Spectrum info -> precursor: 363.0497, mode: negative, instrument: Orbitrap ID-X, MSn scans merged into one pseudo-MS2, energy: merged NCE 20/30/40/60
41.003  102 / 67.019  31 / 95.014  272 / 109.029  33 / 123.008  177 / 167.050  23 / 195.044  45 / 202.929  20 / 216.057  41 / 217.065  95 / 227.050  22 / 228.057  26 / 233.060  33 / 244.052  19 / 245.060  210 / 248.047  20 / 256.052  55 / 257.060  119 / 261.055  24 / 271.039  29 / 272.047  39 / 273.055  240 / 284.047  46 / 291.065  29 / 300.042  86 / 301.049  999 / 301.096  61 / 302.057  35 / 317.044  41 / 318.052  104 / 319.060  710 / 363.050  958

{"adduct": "[M-H]-", "neutral_mass": "364.0583", "formula": "C20H12O7", "fragments": "319.060 C19H11O5-; 301.049 C19H9O4-; 95.014 C5H3O2-", "class": "Organoheterocyclic compounds > Benzopyrans > 1-benzopyrans", "smiles": "O=C1OC2(c3ccccc31)c1ccc(O)c(O)c1Oc1c2ccc(O)c1O", "name": "Gallein"}
